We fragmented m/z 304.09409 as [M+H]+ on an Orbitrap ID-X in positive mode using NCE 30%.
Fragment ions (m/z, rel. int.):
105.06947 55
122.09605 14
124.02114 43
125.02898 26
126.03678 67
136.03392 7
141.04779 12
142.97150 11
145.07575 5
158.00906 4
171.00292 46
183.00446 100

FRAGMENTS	183.00446 C7H7N2S2+; 141.04779 C6H9N2S+; 126.03678 C6H8NS+; 125.02898 C6H7NS+; 124.02114 C6H6NS+; 122.09605 C8H12N+; 105.06947 C8H9+
FORMULA	C15H17N3S2
RDBE	9
GROUPS	benzene ring, thiophene
SMILES	CC(=NNC(=S)NCCc1ccccc1)c1cccs1
